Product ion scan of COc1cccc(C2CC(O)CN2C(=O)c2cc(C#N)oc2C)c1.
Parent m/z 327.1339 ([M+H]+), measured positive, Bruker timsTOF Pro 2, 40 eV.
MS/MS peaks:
127.0553 89 C10H7+
134.0249 999 C7H4NO2+
135.0816 30 C9H11O+
144.0577 277 C10H8O+
159.0816 153 C11H11O+
